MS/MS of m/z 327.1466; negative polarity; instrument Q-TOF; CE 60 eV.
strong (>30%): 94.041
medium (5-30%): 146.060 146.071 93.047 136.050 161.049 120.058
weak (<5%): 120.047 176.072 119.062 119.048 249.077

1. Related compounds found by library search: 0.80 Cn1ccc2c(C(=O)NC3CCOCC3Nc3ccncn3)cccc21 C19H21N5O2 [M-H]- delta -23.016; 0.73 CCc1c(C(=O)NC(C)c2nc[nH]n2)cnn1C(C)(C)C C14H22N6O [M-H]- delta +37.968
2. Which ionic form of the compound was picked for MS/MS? [M-H]-
3. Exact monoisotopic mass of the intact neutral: 328.1535
4. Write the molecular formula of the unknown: C17H20N4O3
5. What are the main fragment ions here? 161.049 C7H5N4O-, 120.058 C6H6N3-, 120.047 C7H6NO-, 94.041 C4H4N3-, 93.047 C5H5N2-
6. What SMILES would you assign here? O=C(NC1CCOCC1Nc1ccncn1)c1cccc(CO)c1
